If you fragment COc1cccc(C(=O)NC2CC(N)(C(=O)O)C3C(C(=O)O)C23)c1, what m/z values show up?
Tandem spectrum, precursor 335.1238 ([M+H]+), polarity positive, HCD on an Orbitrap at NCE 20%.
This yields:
# mass | relative abundance %
318.0975 | 40
300.0872 | 13
256.0971 | 7
228.1023 | 21
155.0816 | 13
152.0707 | 18
138.0551 | 22
135.0442 | 100
